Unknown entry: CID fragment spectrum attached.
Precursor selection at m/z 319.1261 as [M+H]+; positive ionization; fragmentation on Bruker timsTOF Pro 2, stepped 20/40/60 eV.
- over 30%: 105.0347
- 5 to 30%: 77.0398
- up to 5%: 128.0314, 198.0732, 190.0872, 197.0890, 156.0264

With [M+H]+ as the ion type, we get M = 319.1261 - 1.0073 = 318.1188.
Within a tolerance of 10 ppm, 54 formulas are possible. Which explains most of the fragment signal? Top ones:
C12H14N8O3 -0.2 ppm, 100%
C10H16F2N8S +0.5 ppm, 100%
C14H17F3N2O3 -1.0 ppm, 100%
C17H16F2N2O2 +2.6 ppm, 100%
In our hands C17H16F2N2O2 and C12H14N8O3 covered the product ions equally; we went with C17H16F2N2O2 (+2.6 ppm, RDBE 10).
Peak-by-peak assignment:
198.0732 C10H10F2NO+, loss of C7H7NO
128.0314 C6H4F2N+, loss of C11H13NO2
Fragment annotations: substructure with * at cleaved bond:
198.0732 *CCCC(=O)Nc1c(F)cccc1F
128.0314 *Nc1c(F)cccc1F
Annotated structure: N-(2,6-difluorophenyl)-4-(phenylformamido)butanamide (C17H16F2N2O2), O=C(CCCNC(=O)c1ccccc1)Nc1c(F)cccc1F
